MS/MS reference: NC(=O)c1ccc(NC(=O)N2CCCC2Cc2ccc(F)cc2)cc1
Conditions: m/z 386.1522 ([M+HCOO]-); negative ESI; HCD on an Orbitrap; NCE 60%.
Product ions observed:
- low (up to 5%): 44.9980 41.9983 [CNO-]
- mid (5 to 30%): 117.0461 [C7H5N2-]
- high (over 30%): 135.0567 [C7H7N2O-] 92.0506 [C6H6N-]
